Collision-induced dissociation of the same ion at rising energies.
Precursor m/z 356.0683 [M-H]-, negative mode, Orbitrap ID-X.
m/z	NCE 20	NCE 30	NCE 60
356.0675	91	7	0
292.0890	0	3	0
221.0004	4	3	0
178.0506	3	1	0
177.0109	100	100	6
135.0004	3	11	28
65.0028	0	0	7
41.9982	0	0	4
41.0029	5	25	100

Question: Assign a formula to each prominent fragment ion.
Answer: 177.0109 C10H6ClO-
Question: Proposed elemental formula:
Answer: C19H16ClNO4
Question: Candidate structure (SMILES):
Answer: c1cc(Cl)ccc1-c1ccc(C(=O)Nc2cc(OC)cc(OC)c2)o1
